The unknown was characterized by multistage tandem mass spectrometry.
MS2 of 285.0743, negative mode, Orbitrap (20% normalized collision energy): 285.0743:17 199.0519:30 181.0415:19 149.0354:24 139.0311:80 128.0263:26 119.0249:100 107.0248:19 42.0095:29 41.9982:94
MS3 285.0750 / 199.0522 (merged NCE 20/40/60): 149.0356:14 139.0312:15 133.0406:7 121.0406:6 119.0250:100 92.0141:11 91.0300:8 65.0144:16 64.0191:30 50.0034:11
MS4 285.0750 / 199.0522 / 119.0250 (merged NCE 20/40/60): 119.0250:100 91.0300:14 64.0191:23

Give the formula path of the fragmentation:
C9H10FN6O4-, minus CH2N4O gives C8H8FN2O3-
adduct: [M-H]-
formula: C9H11FN6O4
smiles: n1(C2OC(CO)C(N=[N+]=[N-])C2O)cc(F)c(N)nc1=O
